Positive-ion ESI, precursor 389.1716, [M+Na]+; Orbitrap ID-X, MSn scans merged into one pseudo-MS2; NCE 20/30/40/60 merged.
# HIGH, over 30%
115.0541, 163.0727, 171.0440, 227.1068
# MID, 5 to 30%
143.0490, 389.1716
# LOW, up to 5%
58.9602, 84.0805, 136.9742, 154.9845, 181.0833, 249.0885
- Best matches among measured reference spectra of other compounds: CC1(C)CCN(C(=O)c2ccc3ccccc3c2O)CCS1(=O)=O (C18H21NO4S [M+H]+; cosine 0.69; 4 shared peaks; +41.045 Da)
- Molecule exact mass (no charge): 366.1831
- What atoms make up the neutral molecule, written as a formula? C23H26O4
- Assigned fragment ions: 227.1068 C15H15O2+; 171.0440 C11H7O2+; 163.0727 C8H12NaO2+
- What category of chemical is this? Benzopyrans / 1-benzopyrans
- SMILES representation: CC1(C)CC(=O)C(C2C3=C(CC(C)(C)CC3=O)Oc3ccccc32)C(=O)C1
